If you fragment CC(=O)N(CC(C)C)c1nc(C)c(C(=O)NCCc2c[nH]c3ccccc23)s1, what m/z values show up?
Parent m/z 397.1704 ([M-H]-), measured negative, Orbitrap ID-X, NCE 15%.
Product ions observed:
* 41.9979   0.05 [CNO-]
* 169.0792   0.02 [C8H13N2S-]
* 185.0705   0.11 [C11H9N2O-]
* 211.0894   0.04 [C10H15N2OS-]
* 355.1574   1.00 [C19H23N4OS-]
